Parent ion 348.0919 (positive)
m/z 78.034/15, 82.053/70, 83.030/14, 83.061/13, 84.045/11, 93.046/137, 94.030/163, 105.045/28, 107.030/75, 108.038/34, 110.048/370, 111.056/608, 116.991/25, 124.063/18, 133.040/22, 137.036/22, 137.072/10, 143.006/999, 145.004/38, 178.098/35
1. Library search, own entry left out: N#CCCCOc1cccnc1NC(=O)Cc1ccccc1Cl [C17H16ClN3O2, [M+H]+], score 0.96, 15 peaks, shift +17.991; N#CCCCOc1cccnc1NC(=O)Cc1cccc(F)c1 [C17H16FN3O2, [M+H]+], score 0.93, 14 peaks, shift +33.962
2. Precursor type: [M+H]+
3. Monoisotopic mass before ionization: 347.0837
4. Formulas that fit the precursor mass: C10H15ClFN9S (+0.7 ppm), C17H15ClFN3O2 (+2.7 ppm), C13H21Cl2F2NO3 (-5.9 ppm), C12H24Cl2NO4P (+7.6 ppm); 84 CHNOPSFCl formulas within 10 ppm
5. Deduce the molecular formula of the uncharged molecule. C17H15ClFN3O2
6. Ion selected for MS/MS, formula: C17H16ClFN3O2+
7. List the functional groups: amide, nitrile, benzene ring, pyridine, aryl fluoride, aryl chloride
8. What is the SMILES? C(CC#N)COc1cccnc1NC(=O)Cc1c(F)cccc1Cl
9. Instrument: Bruker timsTOF Pro 2
10. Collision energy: 60 eV
11. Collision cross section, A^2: 176.7
